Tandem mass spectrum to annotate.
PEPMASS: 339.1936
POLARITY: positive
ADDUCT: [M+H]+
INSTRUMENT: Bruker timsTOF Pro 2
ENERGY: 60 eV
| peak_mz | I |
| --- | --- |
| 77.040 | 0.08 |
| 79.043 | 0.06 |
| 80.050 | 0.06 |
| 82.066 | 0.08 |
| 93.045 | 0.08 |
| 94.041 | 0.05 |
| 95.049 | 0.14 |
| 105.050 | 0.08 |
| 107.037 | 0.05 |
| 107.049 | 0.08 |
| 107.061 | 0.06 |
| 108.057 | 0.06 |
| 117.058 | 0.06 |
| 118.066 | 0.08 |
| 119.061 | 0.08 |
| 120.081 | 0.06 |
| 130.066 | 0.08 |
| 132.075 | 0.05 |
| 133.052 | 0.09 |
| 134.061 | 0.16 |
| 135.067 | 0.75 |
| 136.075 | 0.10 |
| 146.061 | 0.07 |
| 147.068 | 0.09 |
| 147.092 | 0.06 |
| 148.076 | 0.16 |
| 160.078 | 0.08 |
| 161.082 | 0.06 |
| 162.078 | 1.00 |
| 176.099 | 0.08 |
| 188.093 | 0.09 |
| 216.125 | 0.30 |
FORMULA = C18H22N6O
NAME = N-(3-methoxyphenyl)-1-{3-methyl-[1,2,4]triazolo[4,3-b]pyridazin-6-yl}piperidin-4-amine
SMILES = COc1cccc(NC2CCN(c3ccc4nnc(C)n4n3)CC2)c1
